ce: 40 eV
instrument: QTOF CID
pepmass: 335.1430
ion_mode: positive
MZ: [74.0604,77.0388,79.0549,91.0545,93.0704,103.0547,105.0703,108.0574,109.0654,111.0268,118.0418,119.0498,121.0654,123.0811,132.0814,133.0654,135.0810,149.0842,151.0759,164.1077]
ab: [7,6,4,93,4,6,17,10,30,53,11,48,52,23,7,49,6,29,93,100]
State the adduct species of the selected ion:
[M+H]+
The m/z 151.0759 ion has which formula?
C9H11O2+
Which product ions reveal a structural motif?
91.0545 = benzyl/tropylium
So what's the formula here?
C17H22N2O3S
Hydrogen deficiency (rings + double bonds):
8
Groups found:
alcohol; methoxy; urea; benzene ring; thiophene
Resolved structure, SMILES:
COc1ccc(C(CO)N(C)C(=O)NCc2ccc(C)s2)cc1
